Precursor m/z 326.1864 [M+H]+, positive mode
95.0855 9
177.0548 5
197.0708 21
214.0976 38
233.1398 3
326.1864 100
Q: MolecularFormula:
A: C19H23N3O2
Q: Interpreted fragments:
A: 214.0976 C12H12N3O+, 197.0708 C12H9N2O+, 95.0855 C7H11+
Q: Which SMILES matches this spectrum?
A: C1(CO)CCC(NC(=O)c2cnc(-c3ccccc3)nc2C)CC1
Q: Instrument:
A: Orbitrap ID-X
Q: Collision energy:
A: NCE 20
